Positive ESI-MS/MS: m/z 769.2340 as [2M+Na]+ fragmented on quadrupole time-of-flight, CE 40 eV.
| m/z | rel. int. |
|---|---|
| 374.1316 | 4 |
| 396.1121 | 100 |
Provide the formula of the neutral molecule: C22H16FN3O2. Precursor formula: C44H32F2N6NaO4+. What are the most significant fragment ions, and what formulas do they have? 396.1121 C22H16FN3NaO2+.
